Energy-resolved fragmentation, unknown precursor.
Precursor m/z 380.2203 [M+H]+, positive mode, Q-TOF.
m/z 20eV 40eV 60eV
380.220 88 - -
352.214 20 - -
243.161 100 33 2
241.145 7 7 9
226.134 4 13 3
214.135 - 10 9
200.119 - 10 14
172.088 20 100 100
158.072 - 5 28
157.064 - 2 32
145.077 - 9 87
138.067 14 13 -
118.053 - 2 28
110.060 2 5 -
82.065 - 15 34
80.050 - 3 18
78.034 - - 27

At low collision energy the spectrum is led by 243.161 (C14H19N4+); at high energy, 172.088 (C10H10N3+) takes over.
Main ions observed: 243.161 C14H19N4+; 226.134 C14H16N3+; 200.119 C12H14N3+; 172.088 C10H10N3+; 158.072 C9H8N3+; 145.077 C9H9N2+; 138.067 C6H8N3O+; 118.053 C7H6N2+. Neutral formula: C20H25N7O. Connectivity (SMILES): c1(CCCC(=O)N2Cc3cnn(-c4ccccn4)c3CC(C)(C)C2)c[nH]nn1.
